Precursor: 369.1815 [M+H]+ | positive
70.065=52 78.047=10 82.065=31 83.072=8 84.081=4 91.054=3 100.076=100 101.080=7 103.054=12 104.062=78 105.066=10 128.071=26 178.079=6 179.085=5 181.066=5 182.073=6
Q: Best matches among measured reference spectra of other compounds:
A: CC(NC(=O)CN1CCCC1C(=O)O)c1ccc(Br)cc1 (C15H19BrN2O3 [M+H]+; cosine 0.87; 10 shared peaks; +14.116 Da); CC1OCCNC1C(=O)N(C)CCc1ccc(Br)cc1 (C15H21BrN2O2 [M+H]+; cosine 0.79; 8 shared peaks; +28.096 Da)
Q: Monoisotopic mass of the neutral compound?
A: 368.1736
Q: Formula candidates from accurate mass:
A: C21H24N2O4 (+1.7 ppm), C16H30F2N2OS2 (-6.9 ppm), C14H29FN4O2S2 (+7.1 ppm); 70 CHNOPSFCl formulas within 10 ppm
Q: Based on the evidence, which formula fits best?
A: C21H24N2O4
Q: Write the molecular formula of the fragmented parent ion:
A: C21H25N2O4+
Q: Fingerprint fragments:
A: 70.065 = pyrrolinium (proline/pyrrolidine immonium)
Q: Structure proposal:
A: C(C(=O)NCc1ccc(COc2ccccc2)cc1)N1CCCC1C(=O)O
Q: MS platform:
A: Bruker timsTOF Pro 2
Q: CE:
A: 60 eV
Q: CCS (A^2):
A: 186.2
